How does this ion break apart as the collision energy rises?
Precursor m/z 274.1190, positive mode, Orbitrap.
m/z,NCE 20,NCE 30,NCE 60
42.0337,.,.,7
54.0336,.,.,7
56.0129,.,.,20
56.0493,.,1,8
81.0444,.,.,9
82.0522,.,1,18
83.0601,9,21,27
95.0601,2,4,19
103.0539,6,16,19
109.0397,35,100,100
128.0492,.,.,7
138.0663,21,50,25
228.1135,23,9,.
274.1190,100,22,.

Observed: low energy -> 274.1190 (C14H16N3O3+) base peak; high energy -> 109.0397 (C5H5N2O+) base peak.
1. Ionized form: [M+H]+
2. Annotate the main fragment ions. 228.1135 C13H14N3O+, 138.0663 C6H8N3O+, 109.0397 C5H5N2O+, 103.0539 C8H7+, 83.0601 C4H7N2+, 82.0522 C4H6N2+, 56.0129 C2H2NO+
3. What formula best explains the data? C14H15N3O3
4. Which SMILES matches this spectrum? c1cccc(C(CNC(=O)c2ccnn2C)C(=O)O)c1
